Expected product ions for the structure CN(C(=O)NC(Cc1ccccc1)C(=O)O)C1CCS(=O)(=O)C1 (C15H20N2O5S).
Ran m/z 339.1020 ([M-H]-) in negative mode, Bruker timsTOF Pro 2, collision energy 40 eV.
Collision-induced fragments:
>30%	103.0544 [C8H7-] 147.0449 [C9H7O2-] 164.0712 [C9H10NO2-]
5-30%	91.0546 [C7H7-] 190.0504 [C10H8NO3-]
<5%	72.0082 [C2H2NO2-] 73.0399 [C2H5N2O-]
Ion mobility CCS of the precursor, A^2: 190.3
